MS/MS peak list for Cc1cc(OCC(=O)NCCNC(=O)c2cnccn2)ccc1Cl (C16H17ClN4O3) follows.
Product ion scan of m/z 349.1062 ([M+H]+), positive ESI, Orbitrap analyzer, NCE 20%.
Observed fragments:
mz,intensity,formula
149.0821,47,C7H9N4+
150.0661,100,C7H8N3O+
161.0821,8,C8H9N4+
179.0928,12,C8H11N4O+
225.0790,15,C11H14ClN2O+
226.0630,71,C11H13ClNO2+
331.0955,48,C16H16ClN4O2+
349.1053,65,C16H18ClN4O3+
